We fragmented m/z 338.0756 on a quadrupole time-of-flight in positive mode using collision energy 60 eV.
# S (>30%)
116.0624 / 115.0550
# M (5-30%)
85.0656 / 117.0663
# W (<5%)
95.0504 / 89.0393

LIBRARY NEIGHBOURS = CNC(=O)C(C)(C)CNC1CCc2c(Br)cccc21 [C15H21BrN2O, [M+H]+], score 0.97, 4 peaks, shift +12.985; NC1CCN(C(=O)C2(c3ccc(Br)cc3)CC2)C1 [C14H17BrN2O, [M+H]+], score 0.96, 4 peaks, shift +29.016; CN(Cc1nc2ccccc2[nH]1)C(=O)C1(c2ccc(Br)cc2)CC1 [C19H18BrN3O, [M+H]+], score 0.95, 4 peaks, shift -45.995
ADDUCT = [M+H]+
FORMULA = C16H20BrNO2
SMILES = COCCC1(C(=O)NC2CC2c2ccccc2Br)CC1
